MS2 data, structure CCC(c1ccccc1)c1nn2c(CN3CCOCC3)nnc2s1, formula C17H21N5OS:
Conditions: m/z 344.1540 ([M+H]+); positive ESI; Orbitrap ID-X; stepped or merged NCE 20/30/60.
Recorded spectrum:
>30%: 100.0755 | 5-30%: 70.0651; 106.0654; 134.0599; 237.0788; 344.1530 | <5%: 56.0495; 257.0854
